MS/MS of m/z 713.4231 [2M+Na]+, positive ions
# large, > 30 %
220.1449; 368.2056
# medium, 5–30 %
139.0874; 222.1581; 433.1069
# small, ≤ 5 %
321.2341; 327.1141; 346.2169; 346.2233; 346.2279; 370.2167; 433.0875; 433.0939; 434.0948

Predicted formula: C18H27N5O2. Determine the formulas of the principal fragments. 368.2056 C18H27N5NaO2+; 220.1449 C12H18N3O+; 139.0874 C7H11N2O+. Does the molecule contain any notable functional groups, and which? tertiary amine, piperidine. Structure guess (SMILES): CC(C)(C)c1nc(CN2CCCCC2c2nnc(C3CCC3)o2)no1. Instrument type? Bruker timsTOF Pro 2. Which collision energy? stepped 20/40/60 eV. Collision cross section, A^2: 265.3.
